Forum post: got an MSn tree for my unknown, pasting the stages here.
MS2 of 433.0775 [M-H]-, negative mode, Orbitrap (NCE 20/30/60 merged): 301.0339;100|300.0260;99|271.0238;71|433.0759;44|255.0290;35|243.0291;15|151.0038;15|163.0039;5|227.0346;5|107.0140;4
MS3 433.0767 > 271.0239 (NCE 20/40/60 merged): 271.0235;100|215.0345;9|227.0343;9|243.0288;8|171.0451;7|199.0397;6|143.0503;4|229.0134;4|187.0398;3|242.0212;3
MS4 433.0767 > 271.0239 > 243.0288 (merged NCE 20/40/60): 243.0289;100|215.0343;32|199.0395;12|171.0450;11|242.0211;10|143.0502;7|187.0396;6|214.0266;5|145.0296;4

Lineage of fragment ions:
C20H17O11- -(C6H10O5)-> C14H7O6- -(CO)-> C13H7O5-
Formula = C20H18O11
Smiles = O=c1c(OC2OC(CO)C(O)C2O)c(-c2ccc(O)c(O)c2)oc2cc(O)cc(O)c12
Name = Avicularin
